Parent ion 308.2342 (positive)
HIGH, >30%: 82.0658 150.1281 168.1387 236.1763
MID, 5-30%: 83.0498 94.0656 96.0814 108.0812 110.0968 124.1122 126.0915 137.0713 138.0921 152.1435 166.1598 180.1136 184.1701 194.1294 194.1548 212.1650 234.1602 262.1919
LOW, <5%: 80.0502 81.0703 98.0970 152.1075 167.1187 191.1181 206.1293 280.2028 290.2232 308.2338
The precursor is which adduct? [M+H]+. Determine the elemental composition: C17H29N3O2. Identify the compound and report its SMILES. CC(C)C(O)CN1CCC(Cc2nc(C3CCC3)no2)CC1. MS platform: Bruker timsTOF Pro 2. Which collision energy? 40 eV. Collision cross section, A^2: 185.1.
